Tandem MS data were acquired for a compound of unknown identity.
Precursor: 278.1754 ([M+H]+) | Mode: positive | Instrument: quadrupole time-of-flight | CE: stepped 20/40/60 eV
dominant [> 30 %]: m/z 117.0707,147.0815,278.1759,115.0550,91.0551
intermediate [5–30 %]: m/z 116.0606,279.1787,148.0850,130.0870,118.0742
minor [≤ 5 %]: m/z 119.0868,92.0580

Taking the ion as [M+H]+, the neutral mass is 278.1754 - 1.0073 = 277.1681 Da.
Mass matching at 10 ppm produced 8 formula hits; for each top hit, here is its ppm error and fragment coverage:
C16H23NO3 +1.2 ppm, 91%
C9H20FN7O2 +6.8 ppm, 34%
C14H20FN5 -7.8 ppm, 61%
The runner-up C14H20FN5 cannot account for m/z 147.0815, which C16H23NO3 explains as C10H11O+.
Result: C16H23NO3 explains the most MS/MS signal at +1.2 ppm, RDBE 6.
Formulas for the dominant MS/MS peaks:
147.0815 C10H11O+, loss of C6H13NO2
130.0870 C6H12NO2+, loss of C10H12O
117.0707 C9H9+, loss of C7H15NO3
115.0550 C9H7+, loss of C7H17NO3
91.0551 C7H7+, loss of C9H17NO3; benzyl/tropylium
Substructure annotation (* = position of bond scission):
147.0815 *Cc1cccc2c1CCOC2
130.0870 *N1CC(CO)OCC1C
Answer: C16H23NO3, CC1COC(CO)CN1Cc1cccc2c1CCOC2
